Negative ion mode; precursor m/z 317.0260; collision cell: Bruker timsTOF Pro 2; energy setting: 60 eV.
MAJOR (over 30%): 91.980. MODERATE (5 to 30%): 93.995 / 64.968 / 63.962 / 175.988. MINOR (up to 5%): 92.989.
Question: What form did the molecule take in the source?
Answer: [M-H]-
Question: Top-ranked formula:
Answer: C11H14N2O5S2
Question: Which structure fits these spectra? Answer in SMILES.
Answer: CNS(=O)(=O)c1csc(C(=O)N2CCC(C(=O)O)C2)c1
